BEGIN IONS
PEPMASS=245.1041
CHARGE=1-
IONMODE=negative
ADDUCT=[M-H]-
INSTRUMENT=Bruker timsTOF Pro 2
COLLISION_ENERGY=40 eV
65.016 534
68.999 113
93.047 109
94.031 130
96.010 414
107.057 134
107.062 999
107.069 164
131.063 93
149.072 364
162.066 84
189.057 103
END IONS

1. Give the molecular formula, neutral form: C12H14N4O2
2. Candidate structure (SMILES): Cc1cc(CNC(=O)c2cc(C3CC3)[nH]n2)on1
